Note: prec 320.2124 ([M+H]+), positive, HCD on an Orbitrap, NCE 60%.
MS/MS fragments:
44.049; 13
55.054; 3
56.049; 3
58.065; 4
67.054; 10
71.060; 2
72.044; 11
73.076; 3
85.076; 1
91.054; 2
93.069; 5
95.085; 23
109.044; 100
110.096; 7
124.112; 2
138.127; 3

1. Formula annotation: C18H26FN3O
2. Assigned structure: O=C(CN1CCNCC12CCCCC2)NCc1ccc(F)cc1
